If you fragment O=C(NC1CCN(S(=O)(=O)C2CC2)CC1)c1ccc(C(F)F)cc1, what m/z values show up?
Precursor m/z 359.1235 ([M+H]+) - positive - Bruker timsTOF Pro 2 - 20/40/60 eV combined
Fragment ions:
- intense [>30%]: 127.0357 [C7H5F2+], 155.0306 [C8H5F2O+], 359.1243 [C16H21F2N2O3S+]
- moderate [5-30%]: 134.0272 [C4H8NO2S+], 188.0743 [C8H14NO2S+]
- faint [<5%]: 82.0653 [C5H8N+], 84.0807 [C5H10N+], 101.0197, 105.0007 [C3H5O2S+], 124.1119
CCS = 181.3
